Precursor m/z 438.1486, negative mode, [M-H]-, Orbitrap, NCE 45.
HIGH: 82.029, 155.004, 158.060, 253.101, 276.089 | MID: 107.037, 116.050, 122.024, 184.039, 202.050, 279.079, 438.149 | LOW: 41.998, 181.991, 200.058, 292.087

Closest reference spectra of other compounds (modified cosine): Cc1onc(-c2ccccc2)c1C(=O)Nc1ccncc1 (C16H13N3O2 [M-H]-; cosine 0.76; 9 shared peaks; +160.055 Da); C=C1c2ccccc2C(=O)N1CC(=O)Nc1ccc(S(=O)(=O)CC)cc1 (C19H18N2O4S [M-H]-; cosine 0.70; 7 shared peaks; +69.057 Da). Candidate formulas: C13H31FN3O8PS (+1.2 ppm), C23H25N3O4S (-1.6 ppm), C18H28F2NO7P (-2.9 ppm), C19H28ClF2NO6 (-3.3 ppm), C20H35Cl2NOS2 (+4.9 ppm); 103 CHNOPSFCl formulas within 5 ppm. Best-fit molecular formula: C23H25N3O4S. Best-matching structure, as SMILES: Cc1onc(-c2ccccc2)c1C(=O)Nc1ccc(S(=O)(=O)N2CCC(C)CC2)cc1.
